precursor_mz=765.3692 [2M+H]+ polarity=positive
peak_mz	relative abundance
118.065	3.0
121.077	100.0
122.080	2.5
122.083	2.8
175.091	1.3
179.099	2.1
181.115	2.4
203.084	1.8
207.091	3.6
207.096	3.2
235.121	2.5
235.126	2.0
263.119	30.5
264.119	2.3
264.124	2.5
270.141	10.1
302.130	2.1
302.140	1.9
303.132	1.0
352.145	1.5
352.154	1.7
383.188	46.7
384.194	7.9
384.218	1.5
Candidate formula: C21H23FN4O2. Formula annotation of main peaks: 383.188 C21H24FN4O2+; 263.119 C14H16FN2O2+. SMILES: CN1C(=O)CC(C(=O)N2CCN(c3ccccc3F)CC2)C1c1cccnc1. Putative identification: rac-(4R,5R)-4-[4-(2-fluorophenyl)piperazine-1-carbonyl]-1-methyl-5-(pyridin-3-yl)pyrrolidin-2-one. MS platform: Bruker timsTOF Pro 2. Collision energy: 60 eV. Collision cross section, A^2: 284.1.
